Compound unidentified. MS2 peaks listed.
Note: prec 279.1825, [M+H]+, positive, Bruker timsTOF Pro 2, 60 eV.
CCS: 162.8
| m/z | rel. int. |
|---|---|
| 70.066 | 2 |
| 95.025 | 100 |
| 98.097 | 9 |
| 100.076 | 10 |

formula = C14H22N4O2
smiles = O=C(c1cn[nH]c1)N1CCCC(CN2CCOCC2)C1
